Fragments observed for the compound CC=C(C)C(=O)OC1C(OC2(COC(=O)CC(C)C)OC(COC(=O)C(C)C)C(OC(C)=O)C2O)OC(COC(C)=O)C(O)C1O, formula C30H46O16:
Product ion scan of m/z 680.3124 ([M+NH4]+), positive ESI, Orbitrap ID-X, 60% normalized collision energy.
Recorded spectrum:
109.028   100 C6H5O2+
57.070   73 C4H9+
85.064   52 C5H9O+
83.049   48 C5H7O+
81.033   39 C5H5O+
127.039   38 C6H7O3+
55.054   32 C4H7+
211.097   23 C11H15O4+
169.050   16 C8H9O4+
53.038   10 C4H5+
71.049   5 C4H7O+
97.028   4 C5H5O2+
197.080   4 C10H13O4+
327.077   3
99.044   3 C5H7O2+
67.018   2 C4H3O+
